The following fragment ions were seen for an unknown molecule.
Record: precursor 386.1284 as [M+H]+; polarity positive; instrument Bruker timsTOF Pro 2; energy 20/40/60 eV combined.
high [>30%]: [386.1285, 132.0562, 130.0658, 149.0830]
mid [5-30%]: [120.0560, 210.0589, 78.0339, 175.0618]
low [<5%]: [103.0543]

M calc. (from [M+H]+): 386.1284 - 1.0073 = 385.1211 Da
Taking C18H19N5O3S from the 124 candidates at 10 ppm (+0.7 ppm error, RDBE 12).
Here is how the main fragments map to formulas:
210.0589 C10H12NO2S+, loss of C8H8N4O
175.0618 C8H7N4O+, loss of C10H13NO2S
149.0830 C7H9N4+, loss of C11H11NO3S
132.0562 C7H6N3+, loss of C11H14N2O3S
130.0658 C9H8N+, loss of C9H12N4O3S
120.0560 C6H6N3+, loss of C12H14N2O3S
Fragment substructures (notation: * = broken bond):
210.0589 *C1Cc2ccccc2CN1S(C)(=O)=O
175.0618 *C(=O)NCc1nnc2ccccn12
149.0830 *NCc1nnc2ccccn12
132.0562 *Cc1nnc2ccccn12
Pretty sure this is CS(=O)(=O)N1Cc2ccccc2CC1C(=O)NCc1nnc2ccccn12 - formula checks out as C18H19N5O3S.
